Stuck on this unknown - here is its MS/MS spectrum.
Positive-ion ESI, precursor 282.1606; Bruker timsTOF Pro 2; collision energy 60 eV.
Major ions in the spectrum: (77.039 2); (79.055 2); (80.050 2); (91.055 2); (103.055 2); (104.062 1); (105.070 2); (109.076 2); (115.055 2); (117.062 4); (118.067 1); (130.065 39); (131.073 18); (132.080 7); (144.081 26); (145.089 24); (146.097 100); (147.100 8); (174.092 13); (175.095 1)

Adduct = [M+H]+
Neutral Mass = 281.1528
Precursor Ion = C17H20N3O+
Diagnostic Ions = 91.055 = benzyl/tropylium, 77.039 = phenyl
Formula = C17H19N3O
Rdbe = 10
Groups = lactam; aniline nitrogen; benzene ring; pyridine
Smiles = N(Cc1ccc2c(c1)CCC(=O)N2C)c1ccc(C)nc1
